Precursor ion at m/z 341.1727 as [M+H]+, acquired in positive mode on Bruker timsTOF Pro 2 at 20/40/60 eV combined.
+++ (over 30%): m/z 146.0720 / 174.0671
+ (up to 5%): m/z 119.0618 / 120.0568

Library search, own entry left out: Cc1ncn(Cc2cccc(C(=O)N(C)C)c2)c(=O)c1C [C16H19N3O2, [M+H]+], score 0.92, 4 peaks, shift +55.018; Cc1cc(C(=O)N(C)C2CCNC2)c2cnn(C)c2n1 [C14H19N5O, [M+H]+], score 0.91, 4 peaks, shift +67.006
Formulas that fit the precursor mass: C19H23F3O2 (+1.2 ppm), C17H20N6O2 (+1.9 ppm), C12H21ClN10 (+4.4 ppm); 50 CHNOPSFCl formulas within 10 ppm
Provide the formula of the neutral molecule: C17H20N6O2
Name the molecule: 6-[methyl({2-[4-(3-methyl-1,2,4-oxadiazol-5-yl)piperidin-1-yl]-2-oxoethyl})amino]pyridine-3-carbonitrile
Give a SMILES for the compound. Cc1noc(C2CCN(C(=O)CN(C)c3ccc(C#N)cn3)CC2)n1
